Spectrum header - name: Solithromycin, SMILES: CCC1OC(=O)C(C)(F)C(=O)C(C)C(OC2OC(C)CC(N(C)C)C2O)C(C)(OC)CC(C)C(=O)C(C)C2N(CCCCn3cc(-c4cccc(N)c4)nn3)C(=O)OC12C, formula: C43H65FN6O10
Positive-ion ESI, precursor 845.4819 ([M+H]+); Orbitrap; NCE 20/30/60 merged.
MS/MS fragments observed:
158.1176 1.00
116.1068 0.66
72.0806 0.32
116.0705 0.20
98.0962 0.20
113.0596 0.07
88.0755 0.05
215.1295 0.04
